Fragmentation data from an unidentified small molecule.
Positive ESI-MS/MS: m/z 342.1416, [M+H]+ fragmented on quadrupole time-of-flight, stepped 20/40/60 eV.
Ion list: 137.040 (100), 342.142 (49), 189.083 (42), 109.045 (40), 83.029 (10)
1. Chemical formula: C19H17F2N3O
2. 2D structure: Cc1cccc(C(=O)NCCc2ccn(-c3ccc(F)cc3)n2)c1F
3. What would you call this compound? 2-fluoro-N-{2-[1-(4-fluorophenyl)-1H-pyrazol-3-yl]ethyl}-3-methylbenzamide
